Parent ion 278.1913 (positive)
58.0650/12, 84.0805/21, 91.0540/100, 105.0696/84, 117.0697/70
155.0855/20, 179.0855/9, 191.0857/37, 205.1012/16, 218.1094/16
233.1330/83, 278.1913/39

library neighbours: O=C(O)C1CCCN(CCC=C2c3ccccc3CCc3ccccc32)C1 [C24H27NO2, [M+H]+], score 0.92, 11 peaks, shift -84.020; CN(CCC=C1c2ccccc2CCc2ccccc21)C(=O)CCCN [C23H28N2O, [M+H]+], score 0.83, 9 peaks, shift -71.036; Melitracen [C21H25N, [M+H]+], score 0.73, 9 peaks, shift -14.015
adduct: [M+H]+
candidate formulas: C17H24FNO (-0.6 ppm), C20H23N (+3.5 ppm), C14H25F2NO2 (-4.7 ppm), C10H21F2N7 (+5.0 ppm)
formula: C20H23N
precursor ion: C20H24N+
name: amitriptyline
smiles: c12ccccc1C(=CCCN(C)C)c1ccccc1CC2
instrument: Orbitrap ID-X
collision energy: NCE 30%
